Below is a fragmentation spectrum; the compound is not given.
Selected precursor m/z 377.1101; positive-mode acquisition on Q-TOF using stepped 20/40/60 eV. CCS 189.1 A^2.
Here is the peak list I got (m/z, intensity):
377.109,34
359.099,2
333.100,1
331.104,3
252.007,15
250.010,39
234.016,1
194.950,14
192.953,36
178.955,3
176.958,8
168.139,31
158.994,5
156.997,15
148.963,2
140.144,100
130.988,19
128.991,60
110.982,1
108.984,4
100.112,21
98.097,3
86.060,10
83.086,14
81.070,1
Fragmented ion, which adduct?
[M+H]+
Best-matching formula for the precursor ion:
C16H23ClFN2O3S+
Fragment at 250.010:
C9H10ClFNO2S+
The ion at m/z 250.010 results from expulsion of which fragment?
C7H13NO
Chemical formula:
C16H22ClFN2O3S
List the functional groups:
amide, sulfonamide, benzene ring, aryl fluoride, aryl chloride
Structure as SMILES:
CC(C)(NS(=O)(=O)c1ccc(F)c(Cl)c1)C(=O)NCC1CCCC1
